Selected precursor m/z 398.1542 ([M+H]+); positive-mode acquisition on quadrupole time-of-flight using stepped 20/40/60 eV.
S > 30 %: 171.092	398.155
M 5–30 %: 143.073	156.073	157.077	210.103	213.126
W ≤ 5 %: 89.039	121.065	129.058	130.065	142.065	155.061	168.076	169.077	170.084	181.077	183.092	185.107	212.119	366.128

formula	C21H23N3O3S
name	4-{4-[3-(methoxymethyl)benzenesulfonyl]piperazin-1-yl}isoquinoline
smiles	C1CN(S(=O)(=O)c2cccc(COC)c2)CCN1c1cncc2ccccc12
